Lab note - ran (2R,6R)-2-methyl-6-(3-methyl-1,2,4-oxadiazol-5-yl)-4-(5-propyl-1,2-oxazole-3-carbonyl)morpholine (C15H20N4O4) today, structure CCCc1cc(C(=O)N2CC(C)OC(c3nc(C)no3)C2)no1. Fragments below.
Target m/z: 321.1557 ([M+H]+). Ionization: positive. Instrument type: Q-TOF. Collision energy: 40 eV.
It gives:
#1 (82.0659;3) <C5H8N+>
#2 (83.0247;5) <C3H3N2O+>
#3 (126.0555;5) <C6H8NO2+>
#4 (127.0511;15) <C5H7N2O2+>
#5 (138.0556;100) <C7H8NO2+>
#6 (152.0464;3) <C6H6N3O2+>
#7 (156.0662;7)
#8 (167.0820;2) <C8H11N2O2+>
#9 (237.1243;3) <C12H17N2O3+>
